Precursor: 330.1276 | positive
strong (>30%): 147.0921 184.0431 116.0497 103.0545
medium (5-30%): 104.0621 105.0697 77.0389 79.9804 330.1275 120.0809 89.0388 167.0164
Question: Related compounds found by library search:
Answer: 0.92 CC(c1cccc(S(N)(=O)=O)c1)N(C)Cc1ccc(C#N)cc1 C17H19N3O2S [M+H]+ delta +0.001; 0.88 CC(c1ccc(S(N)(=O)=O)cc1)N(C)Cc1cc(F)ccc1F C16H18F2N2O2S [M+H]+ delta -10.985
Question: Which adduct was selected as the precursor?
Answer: [M+H]+
Question: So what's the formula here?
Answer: C17H19N3O2S
Question: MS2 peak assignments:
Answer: 184.0431 C8H10NO2S+, 147.0921 C9H11N2+, 116.0497 C8H6N+, 105.0697 C8H9+, 104.0621 C8H8+, 103.0545 C8H7+, 79.9804 H2NO2S+, 77.0389 C6H5+
Question: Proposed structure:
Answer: CC(c1cccc(S(N)(=O)=O)c1)N(C)Cc1ccccc1C#N
Question: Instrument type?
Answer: Bruker timsTOF Pro 2
Question: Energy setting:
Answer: 20/40/60 eV combined
Question: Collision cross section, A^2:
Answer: 176.1
